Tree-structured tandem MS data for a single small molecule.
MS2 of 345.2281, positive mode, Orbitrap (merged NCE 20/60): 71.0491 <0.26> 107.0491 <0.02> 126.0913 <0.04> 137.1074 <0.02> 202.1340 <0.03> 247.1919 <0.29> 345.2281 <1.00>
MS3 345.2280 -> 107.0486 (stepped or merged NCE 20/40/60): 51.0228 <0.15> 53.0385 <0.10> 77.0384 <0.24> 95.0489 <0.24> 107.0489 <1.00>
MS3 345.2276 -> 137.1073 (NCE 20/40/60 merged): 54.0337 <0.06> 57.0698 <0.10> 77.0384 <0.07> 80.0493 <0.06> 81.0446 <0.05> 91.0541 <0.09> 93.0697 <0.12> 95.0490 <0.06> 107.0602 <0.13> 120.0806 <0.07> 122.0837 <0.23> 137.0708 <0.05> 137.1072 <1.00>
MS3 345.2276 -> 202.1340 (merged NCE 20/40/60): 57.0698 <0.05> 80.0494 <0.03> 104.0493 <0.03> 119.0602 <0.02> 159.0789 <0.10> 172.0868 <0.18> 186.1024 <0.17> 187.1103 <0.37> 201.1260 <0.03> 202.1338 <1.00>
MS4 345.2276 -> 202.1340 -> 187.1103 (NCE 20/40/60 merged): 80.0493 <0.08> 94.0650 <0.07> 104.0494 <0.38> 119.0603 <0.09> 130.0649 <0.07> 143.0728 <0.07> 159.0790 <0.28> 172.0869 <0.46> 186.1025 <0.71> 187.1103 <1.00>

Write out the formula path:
C19H29N4O2+ -(C12H22N4O)-> C7H7O+
C19H29N4O2+ -(C11H16N2O2)-> C8H13N2+
C19H29N4O2+ -(C7H13NO2)-> C12H16N3+ -(CH3)-> C11H13N3+
Precursor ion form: [M+H]+. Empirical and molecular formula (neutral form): C19H28N4O2. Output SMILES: C(C)(C)(C)c1ccc(N2CC3CN(C(=O)C4CCCO4)CC3C2)nn1.
